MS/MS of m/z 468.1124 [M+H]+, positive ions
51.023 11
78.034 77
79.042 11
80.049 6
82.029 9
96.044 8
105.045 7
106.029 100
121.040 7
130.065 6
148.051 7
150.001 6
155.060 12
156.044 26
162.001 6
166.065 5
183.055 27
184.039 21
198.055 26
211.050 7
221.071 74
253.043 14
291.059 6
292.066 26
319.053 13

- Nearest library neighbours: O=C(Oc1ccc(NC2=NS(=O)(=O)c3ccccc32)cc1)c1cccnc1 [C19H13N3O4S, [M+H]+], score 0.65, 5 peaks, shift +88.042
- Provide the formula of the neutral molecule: C25H17N5O3S
- Deduce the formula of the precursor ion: C25H18N5O3S+
- Annotate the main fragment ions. 319.053 C18H11N2O2S+; 253.043 C14H9N2OS+; 221.071 C14H9N2O+; 106.029 C6H4NO+; 78.034 C5H4N+
- Which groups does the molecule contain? amide; benzene ring; pyridine; furan; pyrimidine
- Tentative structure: c1cc(C=NNC(=O)c2ccncc2)oc1Sc1nc2ccccc2c(=O)n1-c1ccccc1
- Instrument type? Orbitrap ID-X
- Which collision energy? NCE 60%
